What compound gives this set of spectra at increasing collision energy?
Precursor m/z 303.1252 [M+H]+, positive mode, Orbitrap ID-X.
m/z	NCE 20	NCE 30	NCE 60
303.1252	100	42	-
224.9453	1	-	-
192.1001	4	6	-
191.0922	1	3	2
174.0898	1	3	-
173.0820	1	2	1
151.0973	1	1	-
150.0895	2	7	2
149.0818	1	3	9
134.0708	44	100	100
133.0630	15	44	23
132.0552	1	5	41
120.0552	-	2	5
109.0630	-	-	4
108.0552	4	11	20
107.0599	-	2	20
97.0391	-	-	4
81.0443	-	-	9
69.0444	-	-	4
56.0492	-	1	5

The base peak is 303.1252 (C15H16FN4O2+) when the collision energy is low and 134.0708 (C7H8N3+) when it is high.
Fragments	134.0708 C7H8N3+; 133.0630 C7H7N3+; 132.0552 C7H6N3+; 108.0552 C5H6N3+; 107.0599 C6H7N2+
Formula	C15H15FN4O2
Smiles	O=C(COc1ccc(F)cc1)NC1CN(c2cnccn2)C1
